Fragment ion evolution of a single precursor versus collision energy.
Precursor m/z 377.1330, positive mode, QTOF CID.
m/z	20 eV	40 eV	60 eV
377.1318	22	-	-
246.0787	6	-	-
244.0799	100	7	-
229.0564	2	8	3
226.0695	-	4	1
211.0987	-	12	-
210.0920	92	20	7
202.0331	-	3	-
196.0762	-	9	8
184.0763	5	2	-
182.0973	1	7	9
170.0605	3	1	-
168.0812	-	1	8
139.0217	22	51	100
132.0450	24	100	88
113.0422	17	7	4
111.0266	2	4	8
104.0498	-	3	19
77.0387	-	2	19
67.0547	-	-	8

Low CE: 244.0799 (C14H14NOS+) most intense. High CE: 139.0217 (C7H7OS+) most intense.
adduct	[M+H]+
fragments	244.0799 C14H14NOS+; 211.0987 C14H13NO+; 210.0920 C14H12NO+; 139.0217 C7H7OS+; 132.0450 C8H6NO+; 113.0422 C6H9S+; 104.0498 C7H6N+; 77.0387 C6H5+
formula	C22H20N2O2S
name	N-(2-{[4-(cyanomethyl)phenoxy]methyl}phenyl)-4,5-dimethylthiophene-2-carboxamide
smiles	N#CCc1ccc(OCc2ccccc2NC(=O)c2cc(C)c(C)s2)cc1
